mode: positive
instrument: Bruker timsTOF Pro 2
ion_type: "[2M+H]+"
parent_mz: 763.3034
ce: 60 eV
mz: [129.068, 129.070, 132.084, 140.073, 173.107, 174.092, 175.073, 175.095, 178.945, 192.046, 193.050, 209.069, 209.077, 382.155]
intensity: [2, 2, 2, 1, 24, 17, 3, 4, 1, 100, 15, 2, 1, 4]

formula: C21H20FN3O3
fragments: 192.046 C10H7FNO2+, 174.092 C11H12NO+, 173.107 C11H13N2+
rdbe: 13
smiles: O=C1CCc2cc(C(=O)NC3CCC(=O)NC3c3ccccc3)c(F)cc2N1
